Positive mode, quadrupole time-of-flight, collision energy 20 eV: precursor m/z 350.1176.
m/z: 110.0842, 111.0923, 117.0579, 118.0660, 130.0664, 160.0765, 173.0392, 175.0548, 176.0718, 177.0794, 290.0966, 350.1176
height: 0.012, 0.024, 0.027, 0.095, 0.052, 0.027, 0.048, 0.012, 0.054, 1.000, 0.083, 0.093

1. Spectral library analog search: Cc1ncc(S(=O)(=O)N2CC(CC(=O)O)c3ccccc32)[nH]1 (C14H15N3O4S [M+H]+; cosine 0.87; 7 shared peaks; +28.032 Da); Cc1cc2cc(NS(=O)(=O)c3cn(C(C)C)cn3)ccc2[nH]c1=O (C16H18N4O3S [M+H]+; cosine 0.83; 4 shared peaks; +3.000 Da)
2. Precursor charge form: [M+H]+
3. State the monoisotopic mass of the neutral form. 349.1096
4. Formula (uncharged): C16H19N3O4S
5. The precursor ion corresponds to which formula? C16H20N3O4S+
6. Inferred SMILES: CCc1nn(C)cc1S(=O)(=O)N1CC(CC(=O)O)c2ccccc21
7. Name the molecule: 2-{1-[(3-ethyl-1-methyl-1H-pyrazol-4-yl)sulfonyl]-2,3-dihydro-1H-indol-3-yl}acetic acid
